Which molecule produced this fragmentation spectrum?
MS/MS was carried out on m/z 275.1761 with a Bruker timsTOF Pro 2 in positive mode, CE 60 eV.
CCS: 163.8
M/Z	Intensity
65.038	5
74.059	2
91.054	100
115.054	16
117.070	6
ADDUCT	[M+H]+
NEUTRAL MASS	274.1681
PRECURSOR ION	C16H23N2O2+
FRAGMENTS	117.070 C9H9+; 115.054 C9H7+; 91.054 C7H7+
DIAGNOSTIC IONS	91.054 = benzyl/tropylium
FORMULA	C16H22N2O2
RDBE	7
GROUPS	urea, benzene ring, morpholine
SMILES	C=CC(C)NC(=O)N1CCOC(Cc2ccccc2)C1
NAME	2-benzyl-N-(but-3-en-2-yl)morpholine-4-carboxamide
